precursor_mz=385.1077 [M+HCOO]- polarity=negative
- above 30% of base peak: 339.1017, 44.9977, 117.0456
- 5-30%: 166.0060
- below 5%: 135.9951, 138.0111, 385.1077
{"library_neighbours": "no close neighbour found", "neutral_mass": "340.1091", "candidate_formulas": "C9H19F3N2O8 (+0.4 ppm), C15H20N2O5S (+0.6 ppm), C18H17ClN4O (+1.2 ppm), C8H15ClF2N10O (+2.4 ppm), C16H21FN2OS2 (+4.6 ppm); 43 CHNOPSFCl formulas within 5 ppm", "formula": "C18H17ClN4O", "neutral_losses": "CH2O2 (formic acid from the adduct) to 339.1017", "smiles": "O=C(NCc1ccc(Cl)cc1)N1CC(n2cnc3ccccc32)C1", "instrument": "Orbitrap ID-X", "collision_energy": "merged NCE 15/20/60"}
